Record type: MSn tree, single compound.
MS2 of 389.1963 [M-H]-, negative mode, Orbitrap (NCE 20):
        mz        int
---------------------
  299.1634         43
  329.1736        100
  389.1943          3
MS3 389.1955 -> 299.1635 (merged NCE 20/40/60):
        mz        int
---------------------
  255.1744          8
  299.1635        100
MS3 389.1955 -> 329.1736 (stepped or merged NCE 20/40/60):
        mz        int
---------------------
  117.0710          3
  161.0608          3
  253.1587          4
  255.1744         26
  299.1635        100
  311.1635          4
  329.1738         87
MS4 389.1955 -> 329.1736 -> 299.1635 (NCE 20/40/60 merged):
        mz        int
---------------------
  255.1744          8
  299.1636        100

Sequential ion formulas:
C22H29O6- -(C3H6O3)-> C19H23O3-
C22H29O6- -(C2H4O2)-> C20H25O4- -(CH2O)-> C19H23O3-
Q: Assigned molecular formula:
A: C22H30O6
Q: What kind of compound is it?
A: Prenol lipids / Diterpenoids
Q: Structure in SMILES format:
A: CC(=O)OC1C=C(C(=O)O)C2(CO)CCC(C)C(C)(CCc3ccoc3)C2C1
